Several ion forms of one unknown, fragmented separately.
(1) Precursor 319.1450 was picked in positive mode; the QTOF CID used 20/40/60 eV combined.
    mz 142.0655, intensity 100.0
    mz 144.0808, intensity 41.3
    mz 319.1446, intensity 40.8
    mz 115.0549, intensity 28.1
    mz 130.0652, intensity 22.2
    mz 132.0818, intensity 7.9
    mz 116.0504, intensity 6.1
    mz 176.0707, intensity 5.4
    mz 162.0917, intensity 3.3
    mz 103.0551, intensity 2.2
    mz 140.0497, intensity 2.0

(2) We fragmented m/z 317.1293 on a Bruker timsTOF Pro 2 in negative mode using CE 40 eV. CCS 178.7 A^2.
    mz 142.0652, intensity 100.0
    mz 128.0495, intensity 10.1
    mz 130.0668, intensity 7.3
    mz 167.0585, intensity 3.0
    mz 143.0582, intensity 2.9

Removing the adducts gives 318.1377 from 319.1450 as [M+H]+; 318.1366 from 317.1293 as [M-H]-.
1. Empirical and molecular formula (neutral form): C20H18N2O2
2. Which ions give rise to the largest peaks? from the [M-H]- precursor, 142.0652 C10H8N-, 130.0668 C9H8N-, 128.0495 C9H6N-
3. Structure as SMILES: O=C(O)C1Cc2ccccc2CN1Cc1cncc2ccccc12
